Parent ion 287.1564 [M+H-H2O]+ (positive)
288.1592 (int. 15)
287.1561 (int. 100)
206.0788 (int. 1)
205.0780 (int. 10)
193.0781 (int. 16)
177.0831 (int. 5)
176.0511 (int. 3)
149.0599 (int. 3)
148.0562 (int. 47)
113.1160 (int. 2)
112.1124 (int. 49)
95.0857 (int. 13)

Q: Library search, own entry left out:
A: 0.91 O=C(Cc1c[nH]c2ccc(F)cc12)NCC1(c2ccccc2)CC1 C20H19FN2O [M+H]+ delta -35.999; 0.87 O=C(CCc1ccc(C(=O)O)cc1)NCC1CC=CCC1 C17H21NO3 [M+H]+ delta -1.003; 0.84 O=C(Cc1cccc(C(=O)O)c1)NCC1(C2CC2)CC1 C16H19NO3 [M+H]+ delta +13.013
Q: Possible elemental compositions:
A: C19H25ClO (+1.0 ppm), C9H23ClF2N6O (+2.3 ppm), C17H21FN2O2 (+3.2 ppm), C7H19F3N8O2 (+4.5 ppm), C12H24N4O3S (+9.1 ppm); 26 CHNOPSFCl formulas within 10 ppm
Q: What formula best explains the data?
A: C17H21FN2O2
Q: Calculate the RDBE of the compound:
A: 8
Q: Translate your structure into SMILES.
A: O=C(Cc1c[nH]c2ccc(F)cc12)NCC1(O)CCCCC1
Q: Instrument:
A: Bruker timsTOF Pro 2
Q: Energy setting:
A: 20 eV
Q: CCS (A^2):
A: 171.8
